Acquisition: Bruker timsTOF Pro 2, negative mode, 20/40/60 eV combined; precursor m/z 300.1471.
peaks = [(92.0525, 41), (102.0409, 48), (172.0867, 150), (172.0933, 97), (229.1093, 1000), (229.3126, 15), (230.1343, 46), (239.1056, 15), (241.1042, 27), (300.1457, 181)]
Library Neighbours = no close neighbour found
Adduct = [M-H]-
Formula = C15H19N5O2
Fragments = 229.1093 C12H13N4O-, 172.0867 C10H10N3-, 92.0525 C6H6N-
Groups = amide; aniline nitrogen; benzene ring; pyrazole
Name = 3-(N-methyl-1-{3-[(1-methyl-1H-pyrazol-4-yl)amino]phenyl}formamido)propanamide
Smiles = CN(CCC(N)=O)C(=O)c1cccc(Nc2cnn(C)c2)c1
